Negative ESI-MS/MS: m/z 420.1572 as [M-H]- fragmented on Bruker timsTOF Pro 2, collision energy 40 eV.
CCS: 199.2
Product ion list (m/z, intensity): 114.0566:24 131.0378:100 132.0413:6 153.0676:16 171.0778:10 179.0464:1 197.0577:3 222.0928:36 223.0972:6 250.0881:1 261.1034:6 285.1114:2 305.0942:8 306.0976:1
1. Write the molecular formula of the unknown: C23H23N3O5
2. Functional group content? carboxylic acid, amide, lactam, benzene ring, pyrrolidine
3. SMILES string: C1CCN(C(=O)CNC(=O)C2c3ccccc3C(=O)N2Cc2ccccc2)C1C(=O)O
